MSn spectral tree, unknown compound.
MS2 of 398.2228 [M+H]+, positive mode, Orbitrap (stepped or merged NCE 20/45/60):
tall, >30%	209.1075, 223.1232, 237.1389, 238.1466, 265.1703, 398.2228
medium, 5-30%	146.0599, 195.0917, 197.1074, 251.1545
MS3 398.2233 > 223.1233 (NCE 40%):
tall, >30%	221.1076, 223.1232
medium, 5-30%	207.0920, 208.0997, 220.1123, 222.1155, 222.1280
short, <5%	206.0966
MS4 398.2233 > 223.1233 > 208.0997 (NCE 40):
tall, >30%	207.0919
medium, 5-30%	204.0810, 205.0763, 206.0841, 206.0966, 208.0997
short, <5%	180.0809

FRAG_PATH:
C26H28N3O+ -(C11H13NO)-> C15H15N2+ -(CH3)-> C14H12N2+
{"formula": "C26H27N3O", "smiles": "CC1(C)CCN(CCOc2ccc3[nH]ccc3c2)c2ccc(-c3cccnc3)cc21", "name": "STAT5-IN-2"}
